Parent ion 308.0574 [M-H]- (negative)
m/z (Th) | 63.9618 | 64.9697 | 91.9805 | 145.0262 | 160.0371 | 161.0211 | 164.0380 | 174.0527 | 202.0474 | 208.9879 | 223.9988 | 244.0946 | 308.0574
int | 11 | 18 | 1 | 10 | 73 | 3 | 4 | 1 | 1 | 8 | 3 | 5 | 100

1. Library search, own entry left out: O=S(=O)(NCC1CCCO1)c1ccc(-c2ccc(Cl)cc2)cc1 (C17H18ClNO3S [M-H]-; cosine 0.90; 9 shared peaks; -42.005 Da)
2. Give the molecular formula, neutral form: C12H14F3NO3S
3. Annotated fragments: 164.0380 C5H10NO3S-, 145.0262 C7H4F3-, 64.9697 HO2S-, 63.9618 O2S-
4. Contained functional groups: sulfonamide, benzene ring, trifluoromethyl
5. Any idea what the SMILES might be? O=S(=O)(NCC1CCCO1)c1cccc(C(F)(F)F)c1
6. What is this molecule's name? N-(oxolan-2-ylmethyl)-3-(trifluoromethyl)benzenesulfonamide
7. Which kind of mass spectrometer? Orbitrap ID-X
8. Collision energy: merged NCE 20/45/60
